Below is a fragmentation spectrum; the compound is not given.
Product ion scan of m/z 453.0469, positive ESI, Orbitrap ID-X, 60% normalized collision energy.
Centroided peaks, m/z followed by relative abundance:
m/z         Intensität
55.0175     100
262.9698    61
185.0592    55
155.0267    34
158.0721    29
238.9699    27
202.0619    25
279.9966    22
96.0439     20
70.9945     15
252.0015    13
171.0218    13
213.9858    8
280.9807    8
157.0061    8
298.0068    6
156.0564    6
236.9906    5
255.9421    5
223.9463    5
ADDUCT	[M+H]+
FORMULA	C19H21BrN2O4S
SMILES	COc1ccc(Br)cc1C1C(C(=O)OC(C)C)=C(C)N=C2SCCC(=O)N21
